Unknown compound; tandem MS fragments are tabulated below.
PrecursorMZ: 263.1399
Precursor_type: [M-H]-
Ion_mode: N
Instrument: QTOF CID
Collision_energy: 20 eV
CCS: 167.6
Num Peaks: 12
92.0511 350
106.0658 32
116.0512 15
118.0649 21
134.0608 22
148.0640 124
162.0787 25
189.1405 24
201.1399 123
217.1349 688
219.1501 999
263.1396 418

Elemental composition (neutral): C14H20N2O3. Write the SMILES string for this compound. Cc1ccc(C(=O)N(CC(=O)O)CC(C)(C)C)cn1. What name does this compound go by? 2-[N-(2,2-dimethylpropyl)-1-(6-methylpyridin-3-yl)formamido]acetic acid.
